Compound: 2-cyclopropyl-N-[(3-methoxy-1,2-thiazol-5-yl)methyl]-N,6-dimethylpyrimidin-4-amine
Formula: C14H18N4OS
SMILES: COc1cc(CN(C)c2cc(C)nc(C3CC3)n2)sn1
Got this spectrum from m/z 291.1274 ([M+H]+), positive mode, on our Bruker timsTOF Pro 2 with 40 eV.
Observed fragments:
128.0170 100 C5H6NOS+
162.1033 70 C9H12N3+
134.0843 59 C8H10N2+
133.0768 59 C8H9N2+
202.1346 52
164.1187 44 C9H14N3+
291.1279 41 C14H19N4OS+
148.0875 35 C8H10N3+
93.0580 12
85.0115 10
Ion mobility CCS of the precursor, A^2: 169.8
